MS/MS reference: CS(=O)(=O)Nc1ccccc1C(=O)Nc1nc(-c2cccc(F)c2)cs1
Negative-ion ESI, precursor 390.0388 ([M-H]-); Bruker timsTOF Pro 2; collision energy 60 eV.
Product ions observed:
TALL	192.017	278.075 [C16H12N3S-]
MEDIUM	102.036	117.046 [C7H5N2-]	134.041	151.003	159.036	160.052	191.009 [C9H4FN2S-]	202.043
SHORT	70.984	142.041	145.041	149.051	191.028
